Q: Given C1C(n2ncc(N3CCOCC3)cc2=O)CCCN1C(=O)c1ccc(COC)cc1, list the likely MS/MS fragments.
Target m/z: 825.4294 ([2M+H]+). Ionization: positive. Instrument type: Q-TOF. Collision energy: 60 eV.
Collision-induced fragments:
Intense, 30-100%	413.2183
Moderate, 5-30%	149.0615, 182.0913, 330.1438
Faint, 0-5%	200.0711
Collision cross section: 287.6
